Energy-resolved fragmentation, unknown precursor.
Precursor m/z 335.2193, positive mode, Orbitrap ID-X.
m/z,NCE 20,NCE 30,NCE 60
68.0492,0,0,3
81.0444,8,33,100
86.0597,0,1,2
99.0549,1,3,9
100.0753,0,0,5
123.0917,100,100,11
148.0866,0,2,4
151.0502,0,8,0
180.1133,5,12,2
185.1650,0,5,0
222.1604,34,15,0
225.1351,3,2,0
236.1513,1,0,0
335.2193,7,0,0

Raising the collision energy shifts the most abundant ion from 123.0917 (C7H11N2+) to 81.0444 (C4H5N2+).
By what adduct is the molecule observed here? [M+H]+
What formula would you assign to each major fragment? 222.1604 C12H20N3O+; 180.1133 C9H14N3O+; 123.0917 C7H11N2+; 81.0444 C4H5N2+
MolecularFormula: C16H26N6O2
Any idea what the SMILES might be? CCn1c(C2CC(OC)CN2Cc2ccnn2C(C)C)n[nH]c1=O
